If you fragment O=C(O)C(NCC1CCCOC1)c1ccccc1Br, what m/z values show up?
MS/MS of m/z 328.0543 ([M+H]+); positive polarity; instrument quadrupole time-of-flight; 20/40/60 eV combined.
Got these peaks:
strong (>30%): 134.0371 [C8H6O2+] 168.9656 [C7H6Br+] 328.0550 [C14H19BrNO3+]
medium (5-30%): 78.0470 [C6H6+] 116.1077 [C6H14NO+] 197.9921 [C8H9BrN+] 212.9557 [C8H6BrO2+] 241.9817 [C9H9BrNO2+] 282.0494 [C13H17BrNO+]
weak (<5%): 81.0704 [C6H9+] 106.0418 [C7H6O+] 183.9766 [C7H7BrN+] 195.9759 [C8H7BrN+]
